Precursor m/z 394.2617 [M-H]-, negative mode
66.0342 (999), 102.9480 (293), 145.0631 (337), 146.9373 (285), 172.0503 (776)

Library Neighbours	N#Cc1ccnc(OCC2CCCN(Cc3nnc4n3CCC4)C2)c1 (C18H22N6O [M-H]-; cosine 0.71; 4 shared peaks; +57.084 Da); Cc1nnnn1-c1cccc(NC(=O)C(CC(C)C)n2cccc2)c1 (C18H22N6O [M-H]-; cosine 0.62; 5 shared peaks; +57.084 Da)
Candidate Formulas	C20H42FNOS2 (-0.5 ppm), C23H33N5O (+1.2 ppm), C22H38ClN3O (-3.5 ppm), C19H41NO5S (-4.0 ppm), C22H37NO5 (+4.6 ppm); 13 CHNOPSFCl formulas within 5 ppm
Formula	C23H33N5O
Smiles	Cc1nc2cc(NC(=O)C(CC(C)C)n3cccc3)ccc2n1CCCN(C)C
Name	N-{1-[3-(dimethylamino)propyl]-2-methyl-1H-benzimidazol-5-yl}-4-methyl-2-(1H-pyrrol-1-yl)pentanamide
Instrument	Orbitrap ID-X
Collision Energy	NCE 45
